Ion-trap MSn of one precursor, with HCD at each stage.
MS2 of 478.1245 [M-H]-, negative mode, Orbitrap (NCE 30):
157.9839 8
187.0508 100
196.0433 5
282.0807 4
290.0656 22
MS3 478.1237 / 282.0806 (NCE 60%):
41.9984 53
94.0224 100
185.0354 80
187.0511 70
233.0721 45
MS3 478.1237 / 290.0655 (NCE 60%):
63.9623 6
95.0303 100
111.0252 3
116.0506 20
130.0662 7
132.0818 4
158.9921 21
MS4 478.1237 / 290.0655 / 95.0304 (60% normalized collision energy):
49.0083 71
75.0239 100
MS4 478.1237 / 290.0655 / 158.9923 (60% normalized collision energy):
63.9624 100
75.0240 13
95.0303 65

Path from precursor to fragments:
C25H21FN3O4S-, minus C10H8N2O2 gives C15H13FNO2S-, minus C9H9NO2S gives C6H4F-
C25H21FN3O4S-, minus C10H8N2O2 gives C15H13FNO2S-, minus C9H9N gives C6H4FO2S-
Formula: C25H22FN3O4S
Smiles: CC1Cc2ccccc2N1S(=O)(=O)c1ccc(F)c(C(=O)Nc2ccc3c(c2)CCC(=O)N3)c1
